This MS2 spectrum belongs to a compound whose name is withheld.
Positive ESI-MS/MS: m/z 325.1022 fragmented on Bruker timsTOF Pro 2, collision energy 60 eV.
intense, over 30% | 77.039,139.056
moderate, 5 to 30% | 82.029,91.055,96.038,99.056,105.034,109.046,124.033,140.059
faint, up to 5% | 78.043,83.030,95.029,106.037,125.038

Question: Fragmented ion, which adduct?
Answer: [M+H]+
Question: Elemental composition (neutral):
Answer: C15H17FN2O3S
Question: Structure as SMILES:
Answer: COc1ccc(CSC(C)C(=O)Nc2cc(C)no2)cc1F
